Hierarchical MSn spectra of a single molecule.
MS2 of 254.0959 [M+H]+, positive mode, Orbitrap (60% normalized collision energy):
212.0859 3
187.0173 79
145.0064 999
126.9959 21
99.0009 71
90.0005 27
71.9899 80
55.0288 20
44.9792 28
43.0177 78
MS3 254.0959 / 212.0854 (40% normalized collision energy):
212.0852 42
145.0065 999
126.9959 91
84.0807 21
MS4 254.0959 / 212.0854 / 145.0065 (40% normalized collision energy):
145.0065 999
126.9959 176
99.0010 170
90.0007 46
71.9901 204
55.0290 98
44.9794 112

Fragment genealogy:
C11H16N3O2S+, minus C2H2O gives C9H14N3OS+
Proposed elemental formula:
C11H15N3O2S
Give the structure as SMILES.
CC(=O)Nc1nc(C(=O)N2CCCCC2)cs1
